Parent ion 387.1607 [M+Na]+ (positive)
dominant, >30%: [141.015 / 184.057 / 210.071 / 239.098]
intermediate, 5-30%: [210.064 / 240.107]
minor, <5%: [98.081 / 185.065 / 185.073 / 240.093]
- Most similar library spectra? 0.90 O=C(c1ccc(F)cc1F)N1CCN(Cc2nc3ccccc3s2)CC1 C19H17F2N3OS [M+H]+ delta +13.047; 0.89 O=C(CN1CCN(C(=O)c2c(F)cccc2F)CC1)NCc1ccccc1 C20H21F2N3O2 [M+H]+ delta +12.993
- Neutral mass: 364.1711
- Which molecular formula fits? C18H22F2N4O2
- Best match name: 1-(2,5-difluorobenzoyl)-4-{[5-(2-methylpropyl)-1,2,4-oxadiazol-3-yl]methyl}piperazine
- Can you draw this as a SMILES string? CC(C)Cc1nc(CN2CCN(C(=O)c3cc(F)ccc3F)CC2)no1
- Instrument: Bruker timsTOF Pro 2
- Which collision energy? 40 eV
- Collision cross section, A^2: 188.0
